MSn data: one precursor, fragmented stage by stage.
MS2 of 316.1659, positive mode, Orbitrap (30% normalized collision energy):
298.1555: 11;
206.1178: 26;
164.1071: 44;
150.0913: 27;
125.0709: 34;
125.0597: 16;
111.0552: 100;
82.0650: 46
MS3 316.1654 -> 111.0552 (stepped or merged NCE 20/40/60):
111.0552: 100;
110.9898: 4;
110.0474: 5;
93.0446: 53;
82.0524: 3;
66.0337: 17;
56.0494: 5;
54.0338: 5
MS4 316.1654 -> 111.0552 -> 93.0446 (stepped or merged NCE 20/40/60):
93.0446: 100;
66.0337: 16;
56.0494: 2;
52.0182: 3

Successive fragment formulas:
C17H22N3O3+ -(C12H15NO2)-> C5H7N2O+ -(H2O)-> C5H5N2+
Question: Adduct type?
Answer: [M+H]+
Question: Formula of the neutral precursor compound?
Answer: C17H21N3O3
Question: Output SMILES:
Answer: COc1ncccc1NC(=O)CC1(n2cccc2)CCOCC1
Question: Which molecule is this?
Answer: EiM08-38832
